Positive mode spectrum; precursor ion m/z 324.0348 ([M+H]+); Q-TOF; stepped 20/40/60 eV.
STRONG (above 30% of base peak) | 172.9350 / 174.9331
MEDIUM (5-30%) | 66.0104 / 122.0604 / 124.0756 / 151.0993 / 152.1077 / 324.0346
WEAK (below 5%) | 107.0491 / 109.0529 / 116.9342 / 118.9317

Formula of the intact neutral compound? C13H14BrN3O2
Fragment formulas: 172.9350 C4H2BrN2O+; 152.1077 C9H14NO+; 151.0993 C9H13NO+; 124.0756 C7H10NO+; 122.0604 C7H8NO+
Notes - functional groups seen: amide, benzene ring, pyrazole, aryl bromide
Give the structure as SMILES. CCOc1ccc(NC(=O)c2[nH]ncc2Br)cc1C
